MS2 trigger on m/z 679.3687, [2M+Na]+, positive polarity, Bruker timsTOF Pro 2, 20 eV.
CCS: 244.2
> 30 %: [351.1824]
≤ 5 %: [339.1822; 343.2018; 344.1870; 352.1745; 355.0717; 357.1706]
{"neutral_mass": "328.1899", "formula": "C18H24N4O2"}
